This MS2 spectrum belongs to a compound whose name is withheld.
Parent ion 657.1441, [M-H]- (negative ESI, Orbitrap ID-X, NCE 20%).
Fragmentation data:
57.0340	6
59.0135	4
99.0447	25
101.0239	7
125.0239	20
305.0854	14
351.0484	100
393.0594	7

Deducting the [M-H]- adduct from the precursor gives 657.1441 + 1.0073 = 658.1514 Da.
Formula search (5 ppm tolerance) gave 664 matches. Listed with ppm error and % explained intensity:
C37H19FN8O4 +0.1 ppm, 100%
C32H32Cl2F4O6 +0.3 ppm, 100%
C28H30N6O9S2 -0.3 ppm, 100%
C31H30O16 -3.1 ppm, 100%
Fragment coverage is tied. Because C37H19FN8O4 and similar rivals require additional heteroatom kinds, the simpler C31H30O16 is chosen (-3.1 ppm; RDBE 17).
Fragment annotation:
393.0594 C21H13O8-, loss of C10H16O8
351.0484 C19H11O7-, loss of C12H18O9
305.0854 C12H17O9-, loss of C19H12O7
125.0239 C6H5O3-, loss of C25H24O13
101.0239 C4H5O3-, loss of C27H24O13
99.0447 C5H7O2-, loss of C26H22O14
57.0340 C3H5O-, loss of C28H24O15
Fragment-to-structure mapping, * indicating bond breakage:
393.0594 *C(O)C(*)Oc1cc2oc(=O)c(Oc3ccc4ccc(=O)oc4c3)cc2cc1OC
351.0484 *Oc1cc2oc(=O)c(Oc3ccc4ccc(=O)oc4c3)cc2cc1OC
305.0854 *C1OC(COC(=O)CC(C)(O)CC(=O)O)C(O)C(O)C1O
101.0239 *C(C)(O)CC(=O)O
Which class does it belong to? Coumarin glycosides
Taxonomic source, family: Thymelaeaceae
Matched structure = HY-N8128, C31H30O16, COc1cc2cc(Oc3ccc4ccc(=O)oc4c3)c(=O)oc2cc1OC1OC(COC(=O)CC(C)(O)CC(=O)O)C(O)C(O)C1O
